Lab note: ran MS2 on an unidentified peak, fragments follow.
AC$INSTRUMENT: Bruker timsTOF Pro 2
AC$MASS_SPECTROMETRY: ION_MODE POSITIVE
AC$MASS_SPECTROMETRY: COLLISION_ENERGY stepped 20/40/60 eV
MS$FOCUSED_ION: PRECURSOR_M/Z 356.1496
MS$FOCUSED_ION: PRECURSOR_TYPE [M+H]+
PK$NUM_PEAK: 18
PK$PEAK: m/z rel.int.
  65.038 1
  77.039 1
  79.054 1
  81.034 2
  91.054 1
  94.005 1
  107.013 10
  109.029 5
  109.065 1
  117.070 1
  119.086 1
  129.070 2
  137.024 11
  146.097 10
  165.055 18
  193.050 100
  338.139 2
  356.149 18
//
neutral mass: 355.1420
precursor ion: C20H22NO5+
formula: C20H21NO5
groups: amide; alcohol; methoxy; benzene ring
smiles: COc1cc(C(=O)N2CCc3ccccc3C2CO)cc2c1OCCO2
